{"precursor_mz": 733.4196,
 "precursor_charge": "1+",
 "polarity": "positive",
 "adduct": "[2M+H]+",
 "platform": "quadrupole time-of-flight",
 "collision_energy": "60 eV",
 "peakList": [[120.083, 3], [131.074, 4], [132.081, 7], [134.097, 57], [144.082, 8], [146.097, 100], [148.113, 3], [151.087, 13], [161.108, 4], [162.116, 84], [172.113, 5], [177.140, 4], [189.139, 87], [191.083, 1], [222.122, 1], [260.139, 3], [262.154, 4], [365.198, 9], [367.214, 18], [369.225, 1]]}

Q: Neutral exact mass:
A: 366.2056
Q: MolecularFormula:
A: C21H26N4O2
Q: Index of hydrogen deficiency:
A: 11
Q: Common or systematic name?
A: N-methyl-3-[2-(1-methyl-2,3,4,5-tetrahydro-1H-1,4-benzodiazepin-4-yl)propanamido]benzamide
Q: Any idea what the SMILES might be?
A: CNC(=O)c1cccc(NC(=O)C(C)N2CCN(C)c3ccccc3C2)c1
